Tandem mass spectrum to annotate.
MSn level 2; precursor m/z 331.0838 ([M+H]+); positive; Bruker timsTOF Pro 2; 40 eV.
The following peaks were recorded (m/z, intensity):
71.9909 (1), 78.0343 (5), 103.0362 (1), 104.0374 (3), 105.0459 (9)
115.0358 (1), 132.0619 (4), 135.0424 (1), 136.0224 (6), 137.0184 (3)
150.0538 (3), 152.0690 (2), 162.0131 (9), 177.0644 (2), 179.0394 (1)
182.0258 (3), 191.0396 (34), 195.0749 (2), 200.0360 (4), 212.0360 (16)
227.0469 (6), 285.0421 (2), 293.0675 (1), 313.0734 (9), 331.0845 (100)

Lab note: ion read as [M+H]+, so M = 331.0838 - 1.0073 = 330.0765 Da.
Elemental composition C13H13F3N4OS (+0.9 ppm, RDBE 8), picked from 83 formulas within 10 ppm.
Which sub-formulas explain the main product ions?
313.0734 C13H12F3N4S+, loss of water (H2O)
150.0538 C6H7F3N+, loss of C7H7N3OS
132.0619 C6H8F2N+, loss of C7H6FN3OS
78.0343 C5H4N+, loss of C8H10F3N3OS
Assign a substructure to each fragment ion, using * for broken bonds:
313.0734 *C1(C(F)(F)F)CCN(c2nnc(-c3ccccn3)s2)CC1
150.0538 *N1CCC(*)(C(F)(F)F)CC1
78.0343 *c1ccccn1
Annotation: OC1(C(F)(F)F)CCN(c2nnc(-c3ccccn3)s2)CC1, C13H13F3N4OS
